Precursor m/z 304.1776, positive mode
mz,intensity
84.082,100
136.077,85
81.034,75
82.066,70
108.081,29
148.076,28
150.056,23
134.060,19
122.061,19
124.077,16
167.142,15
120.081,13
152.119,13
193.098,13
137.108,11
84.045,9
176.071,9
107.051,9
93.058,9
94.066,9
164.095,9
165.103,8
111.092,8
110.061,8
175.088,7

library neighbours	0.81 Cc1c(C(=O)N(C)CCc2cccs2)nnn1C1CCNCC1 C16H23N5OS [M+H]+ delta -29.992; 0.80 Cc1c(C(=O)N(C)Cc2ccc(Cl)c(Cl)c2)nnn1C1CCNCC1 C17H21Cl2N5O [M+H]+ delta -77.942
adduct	[M+H]+
neutral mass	303.1695
formula	C15H21N5O2
fragments	164.095 C7H10N5+, 152.119 C8H14N3+, 122.061 C7H8NO+, 94.066 C6H8N+, 93.058 C6H7N+, 84.082 C5H10N+, 82.066 C5H8N+, 81.034 C5H5O+
smiles	c1coc(CN(C)C(=O)c2nnn(C3CCNCC3)c2C)c1
instrument	Bruker timsTOF Pro 2
collision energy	40 eV
ccs	179.7
